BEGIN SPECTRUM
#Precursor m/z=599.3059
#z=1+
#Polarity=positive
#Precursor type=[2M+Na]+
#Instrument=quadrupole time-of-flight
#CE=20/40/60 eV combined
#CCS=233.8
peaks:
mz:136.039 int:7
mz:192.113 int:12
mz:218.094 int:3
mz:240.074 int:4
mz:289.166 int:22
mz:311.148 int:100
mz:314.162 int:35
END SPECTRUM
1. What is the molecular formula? C15H20N4O2
2. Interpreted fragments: 311.148 C15H20N4NaO2+, 240.074 C11H11N3NaO2+, 192.113 C10H14N3O+, 136.039 C7H6NO2+
3. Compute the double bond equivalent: 8
4. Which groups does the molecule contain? lactam, urea, pyridine
5. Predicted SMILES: C=CC(C)NC(=O)NC1CCCN(c2cccnc2)C1=O
